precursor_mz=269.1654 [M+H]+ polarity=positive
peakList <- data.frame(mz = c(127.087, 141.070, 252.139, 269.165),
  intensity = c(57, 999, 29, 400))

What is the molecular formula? C17H20N2O. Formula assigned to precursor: C17H21N2O+. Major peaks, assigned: 141.070 C11H9+, 127.087 C6H11N2O+. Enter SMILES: CC1CN(Cc2ccc3ccccc3c2)CC1C(N)=O. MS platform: Bruker timsTOF Pro 2. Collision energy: 20 eV. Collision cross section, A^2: 165.6.
